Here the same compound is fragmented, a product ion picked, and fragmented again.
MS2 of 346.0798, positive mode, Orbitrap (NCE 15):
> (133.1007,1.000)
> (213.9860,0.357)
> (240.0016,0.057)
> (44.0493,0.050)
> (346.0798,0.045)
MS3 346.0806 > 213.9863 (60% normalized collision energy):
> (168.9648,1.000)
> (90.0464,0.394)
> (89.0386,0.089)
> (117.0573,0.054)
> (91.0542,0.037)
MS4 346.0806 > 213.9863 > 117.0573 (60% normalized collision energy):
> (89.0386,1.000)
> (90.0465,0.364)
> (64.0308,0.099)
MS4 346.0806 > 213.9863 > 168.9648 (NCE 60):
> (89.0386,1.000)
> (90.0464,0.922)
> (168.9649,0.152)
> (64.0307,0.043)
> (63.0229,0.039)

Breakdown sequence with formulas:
C18H21BrNO+ -(C10H12)-> C8H9BrNO+ -(BrH2O)-> C8H7N+
C18H21BrNO+ -(C10H12)-> C8H9BrNO+ -(CH3NO)-> C7H6Br+
Ion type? [M+H]+
Elemental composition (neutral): C18H20BrNO
In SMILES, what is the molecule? Cc1ccc(C)c(C(C)NC(=O)Cc2ccc(Br)cc2)c1
